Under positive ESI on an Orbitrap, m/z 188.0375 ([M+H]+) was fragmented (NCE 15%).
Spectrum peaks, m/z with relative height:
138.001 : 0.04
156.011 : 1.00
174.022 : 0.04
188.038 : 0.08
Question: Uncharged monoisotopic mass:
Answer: 187.0303
Question: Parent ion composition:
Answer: C7H10NO3S+
Question: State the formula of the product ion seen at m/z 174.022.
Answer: C6H8NO3S+
Question: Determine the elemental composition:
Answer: C7H9NO3S
Question: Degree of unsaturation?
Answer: 4
Question: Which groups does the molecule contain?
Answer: carboxylic acid; methoxy; thiazole
Question: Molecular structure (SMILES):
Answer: COC(C)c1nc(C(=O)O)cs1
